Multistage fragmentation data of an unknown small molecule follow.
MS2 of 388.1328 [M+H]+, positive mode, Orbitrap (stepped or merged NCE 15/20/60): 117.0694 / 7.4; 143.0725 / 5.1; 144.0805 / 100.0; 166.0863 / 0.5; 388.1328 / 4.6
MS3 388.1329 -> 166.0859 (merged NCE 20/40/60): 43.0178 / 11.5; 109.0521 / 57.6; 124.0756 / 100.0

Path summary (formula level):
C19H22N3O4S+ -(C10H10N2O2S)-> C9H12NO2+
Formula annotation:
C19H21N3O4S
2D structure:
COc1ccc(S(=O)(=O)NCCc2c[nH]c3ccccc23)cc1NC(C)=O
